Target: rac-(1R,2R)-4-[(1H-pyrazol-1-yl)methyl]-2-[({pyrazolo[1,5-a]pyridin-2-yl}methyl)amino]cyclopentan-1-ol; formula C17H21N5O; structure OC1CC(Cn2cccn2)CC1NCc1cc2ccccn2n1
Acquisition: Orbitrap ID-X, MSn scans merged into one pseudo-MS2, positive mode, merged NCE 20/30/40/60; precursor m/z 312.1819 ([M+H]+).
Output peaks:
m=51.023 i=9 <C4H3+>
m=69.045 i=24 <C3H5N2+>
m=78.034 i=10 <C5H4N+>
m=79.054 i=16 <C6H7+>
m=96.044 i=26 <C5H6NO+>
m=104.049 i=23 <C7H6N+>
m=114.091 i=6 <C6H12NO+>
m=126.091 i=8 <C7H12NO+>
m=131.060 i=100 <C8H7N2+>
m=147.092 i=10 <C9H11N2+>
m=149.071 i=25 <C8H9N2O+>
m=165.102 i=8 <C9H13N2O+>
m=226.134 i=14 <C14H16N3+>
m=244.145 i=28 <C14H18N3O+>
m=294.171 i=21 <C17H20N5+>
m=312.182 i=46 <C17H22N5O+>
